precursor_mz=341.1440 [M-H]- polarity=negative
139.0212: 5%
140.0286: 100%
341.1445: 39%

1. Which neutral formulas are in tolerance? C18H22N4OS (-0.5 ppm), C11H19FN10S (+4.1 ppm), C14H22N4O6 (-7.8 ppm); 52 CHNOPSFCl formulas within 10 ppm
2. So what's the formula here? C18H22N4OS
3. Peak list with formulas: 140.0286 C5H6N3S-
4. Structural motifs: lactam; thioether; benzene ring
5. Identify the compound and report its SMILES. Cc1cc(C)c(N2CCC(Sc3nnc(C4CC4)[nH]3)C2=O)c(C)c1
6. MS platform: Bruker timsTOF Pro 2
7. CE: 20 eV
8. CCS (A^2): 187.3
